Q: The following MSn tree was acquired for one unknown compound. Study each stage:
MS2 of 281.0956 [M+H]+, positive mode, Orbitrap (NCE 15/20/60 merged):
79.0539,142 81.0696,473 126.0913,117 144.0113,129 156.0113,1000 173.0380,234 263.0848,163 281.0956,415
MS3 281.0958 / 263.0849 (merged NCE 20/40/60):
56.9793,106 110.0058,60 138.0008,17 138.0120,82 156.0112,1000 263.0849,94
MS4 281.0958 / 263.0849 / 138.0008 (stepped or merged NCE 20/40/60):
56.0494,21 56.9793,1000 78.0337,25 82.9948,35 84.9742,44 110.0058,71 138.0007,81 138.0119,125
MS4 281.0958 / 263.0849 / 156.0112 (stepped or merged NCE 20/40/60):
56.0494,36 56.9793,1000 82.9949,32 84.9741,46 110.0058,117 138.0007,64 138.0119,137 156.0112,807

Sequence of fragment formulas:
C13H17N2O3S+, minus H2O gives C13H15N2O2S+, minus C7H11NO gives C6H4NOS+
C13H17N2O3S+, minus H2O gives C13H15N2O2S+, minus C7H9N gives C6H6NO2S+
FORMULA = C13H16N2O3S
SMILES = O=C(O)c1csc(CCNC(=O)C2CC=CCC2)n1
